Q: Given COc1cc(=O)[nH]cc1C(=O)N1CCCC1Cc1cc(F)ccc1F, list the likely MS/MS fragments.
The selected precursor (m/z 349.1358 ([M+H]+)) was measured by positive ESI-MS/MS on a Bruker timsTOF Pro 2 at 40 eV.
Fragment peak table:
70.0656 : 0.05
124.0401 : 0.13
125.0240 : 0.10
125.0478 : 0.10
127.0363 : 0.30
136.0402 : 0.16
137.0364 : 0.09
152.0351 : 1.00
153.0523 : 0.24
154.0509 : 0.56
169.0615 : 0.13
181.0617 : 0.19
181.0828 : 0.06
196.0941 : 0.36
198.1099 : 0.07
349.1367 : 0.46
CCS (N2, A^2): 176.9
